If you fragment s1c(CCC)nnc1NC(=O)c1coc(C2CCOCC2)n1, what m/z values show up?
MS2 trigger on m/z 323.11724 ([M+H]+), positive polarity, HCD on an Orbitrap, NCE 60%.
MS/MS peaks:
67.05408	660	C5H7+
79.05406	512
94.06501	999	C6H8N+
96.08064	452	C6H10N+
106.06503	558	C7H8N+
122.06001	599	C7H8NO+
150.05501	806	C8H8NO2+
152.07066	444	C8H10NO2+
